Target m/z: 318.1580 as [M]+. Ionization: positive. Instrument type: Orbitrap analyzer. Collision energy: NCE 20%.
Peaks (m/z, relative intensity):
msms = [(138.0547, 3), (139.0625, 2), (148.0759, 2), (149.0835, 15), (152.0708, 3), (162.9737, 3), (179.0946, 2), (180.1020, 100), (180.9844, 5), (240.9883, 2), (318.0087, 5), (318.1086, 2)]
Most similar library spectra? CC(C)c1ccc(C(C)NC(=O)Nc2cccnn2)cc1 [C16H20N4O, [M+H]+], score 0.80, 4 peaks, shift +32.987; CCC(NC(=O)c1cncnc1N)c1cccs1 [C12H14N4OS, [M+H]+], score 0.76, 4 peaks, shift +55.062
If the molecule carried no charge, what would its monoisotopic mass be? 318.1580
Formula: C17H22N2O4
Q: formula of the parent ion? C17H22N2O4+
Fragment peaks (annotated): 180.1020 C10H14NO2+; 149.0835 C9H11NO+
Neutral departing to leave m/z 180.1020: C7H8NO2
What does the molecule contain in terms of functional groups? methoxy; aniline nitrogen; benzene ring
Best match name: 4-[3-(4-amino-2-methoxyphenoxy)propoxy]-3-methoxyaniline
Candidate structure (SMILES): COc1cc(N)ccc1OCCCOc1ccc(N)cc1OC
